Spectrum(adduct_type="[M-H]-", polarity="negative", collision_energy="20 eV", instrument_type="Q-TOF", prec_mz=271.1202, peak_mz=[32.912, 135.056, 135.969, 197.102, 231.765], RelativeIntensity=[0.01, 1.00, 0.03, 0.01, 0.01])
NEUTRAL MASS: 272.1273
FORMULA: C14H16N4O2
PRECURSOR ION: C14H15N4O2-
FRAGMENTS: 135.056 C7H7N2O-
SMILES: c1(C)cnccc1C(=O)NC1(c2ncc[nH]2)CCOC1
